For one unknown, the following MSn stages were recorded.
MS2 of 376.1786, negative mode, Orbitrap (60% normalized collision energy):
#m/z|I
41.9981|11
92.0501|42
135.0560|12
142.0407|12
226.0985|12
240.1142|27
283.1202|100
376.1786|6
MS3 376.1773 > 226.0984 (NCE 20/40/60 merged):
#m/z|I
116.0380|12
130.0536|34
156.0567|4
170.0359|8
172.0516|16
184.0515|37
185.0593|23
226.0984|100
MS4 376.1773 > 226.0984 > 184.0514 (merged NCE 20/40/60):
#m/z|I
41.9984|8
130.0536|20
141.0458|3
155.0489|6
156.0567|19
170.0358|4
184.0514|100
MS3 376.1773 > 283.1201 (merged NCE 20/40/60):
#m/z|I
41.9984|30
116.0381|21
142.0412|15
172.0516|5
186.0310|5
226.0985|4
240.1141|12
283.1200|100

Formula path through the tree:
C21H22N5O2- -(C8H10N2O)-> C13H12N3O- -(C3H6)-> C10H6N3O-
1. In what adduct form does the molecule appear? [M-H]-
2. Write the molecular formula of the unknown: C21H23N5O2
3. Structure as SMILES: O=C(c1ccc2nc[nH]c2c1)N1CCC(Cn2nc3c(cc2=O)CCC3)CC1
